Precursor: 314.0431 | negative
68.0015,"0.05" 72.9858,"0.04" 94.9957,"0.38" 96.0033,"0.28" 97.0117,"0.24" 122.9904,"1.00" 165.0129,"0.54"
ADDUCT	[M-H]-
FORMULA	C15H13N3OS2
FRAGMENTS	122.9904 C6H3OS-; 97.0117 C5H5S-; 96.0033 C5H4S-; 94.9957 C5H3S-
SMILES	C(=O)(Cc1cccs1)Nc1nnc(Cc2ccccc2)s1
INSTRUMENT	Bruker timsTOF Pro 2
COLLISION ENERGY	60 eV
CCS	179.8
